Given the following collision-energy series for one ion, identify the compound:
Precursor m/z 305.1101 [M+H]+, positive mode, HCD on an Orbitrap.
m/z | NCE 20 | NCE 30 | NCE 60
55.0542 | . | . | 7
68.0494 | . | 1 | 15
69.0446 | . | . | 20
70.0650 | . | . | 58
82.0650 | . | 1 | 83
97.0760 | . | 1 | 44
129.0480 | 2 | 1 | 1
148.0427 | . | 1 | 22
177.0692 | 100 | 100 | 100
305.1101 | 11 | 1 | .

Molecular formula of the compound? C11H20N4O2S2. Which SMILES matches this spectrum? CC(C)c1nsc(CN2CCC(NS(C)(=O)=O)C2)n1.
